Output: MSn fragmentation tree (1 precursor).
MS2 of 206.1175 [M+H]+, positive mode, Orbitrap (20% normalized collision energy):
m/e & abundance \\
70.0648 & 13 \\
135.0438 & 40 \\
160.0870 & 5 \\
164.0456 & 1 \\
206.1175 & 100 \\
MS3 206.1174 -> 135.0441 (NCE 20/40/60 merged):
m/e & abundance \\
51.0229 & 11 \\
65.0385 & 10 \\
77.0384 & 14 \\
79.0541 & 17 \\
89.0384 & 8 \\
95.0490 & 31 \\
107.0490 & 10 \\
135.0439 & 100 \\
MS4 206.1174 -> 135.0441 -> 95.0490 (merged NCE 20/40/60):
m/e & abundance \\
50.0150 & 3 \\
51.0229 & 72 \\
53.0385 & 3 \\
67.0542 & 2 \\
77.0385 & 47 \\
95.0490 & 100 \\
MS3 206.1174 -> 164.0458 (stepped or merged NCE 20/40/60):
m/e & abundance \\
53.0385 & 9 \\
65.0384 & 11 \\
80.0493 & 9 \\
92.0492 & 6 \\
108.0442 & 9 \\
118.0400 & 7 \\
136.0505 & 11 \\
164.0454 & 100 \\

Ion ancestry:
C12H16NO2+ -(C4H9N)-> C8H7O2+ -(C2O)-> C6H7O+
1. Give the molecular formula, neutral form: C12H15NO2
2. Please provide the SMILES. O=C(O)c1cccc(CN2CCCC2)c1
